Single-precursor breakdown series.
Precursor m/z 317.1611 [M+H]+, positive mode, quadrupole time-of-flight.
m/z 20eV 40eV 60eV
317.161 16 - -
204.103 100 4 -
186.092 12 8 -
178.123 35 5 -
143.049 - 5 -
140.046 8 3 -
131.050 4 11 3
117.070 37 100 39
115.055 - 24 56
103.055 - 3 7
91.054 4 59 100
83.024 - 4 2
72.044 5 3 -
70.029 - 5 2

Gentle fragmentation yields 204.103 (C12H14NO2+) as the main ion, while stronger fragmentation makes 91.054 (C7H7+) the main ion.
{"formula": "C16H20N4O3", "smiles": "Cc1noc(CNC(=O)N2CCOC(Cc3ccccc3)C2)n1"}
